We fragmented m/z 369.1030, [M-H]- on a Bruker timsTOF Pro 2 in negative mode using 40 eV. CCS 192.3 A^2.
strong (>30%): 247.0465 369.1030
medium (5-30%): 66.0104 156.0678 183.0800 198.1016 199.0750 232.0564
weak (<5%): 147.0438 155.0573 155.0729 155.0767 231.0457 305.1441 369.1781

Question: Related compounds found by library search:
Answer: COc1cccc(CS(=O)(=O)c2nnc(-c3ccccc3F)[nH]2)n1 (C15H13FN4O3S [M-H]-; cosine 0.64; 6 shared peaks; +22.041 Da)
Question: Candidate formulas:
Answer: C18H18N4O3S (+0.9 ppm), C13H21F3N4OS2 (-1.7 ppm), C16H20FN2O5P (+2.4 ppm); 124 CHNOPSFCl formulas within 10 ppm
Question: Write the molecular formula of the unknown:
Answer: C18H18N4O3S
Question: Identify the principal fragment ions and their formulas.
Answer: 232.0564 C11H10N3OS-, 66.0104 C2N3-
Question: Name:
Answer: 2-({[3-(2,3-dihydro-1H-inden-5-yl)-1H-1,2,4-triazol-5-yl]sulfonyl}methyl)-6-methoxypyridine
Question: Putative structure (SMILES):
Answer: COc1cccc(CS(=O)(=O)c2nc(-c3ccc4c(c3)CCC4)n[nH]2)n1
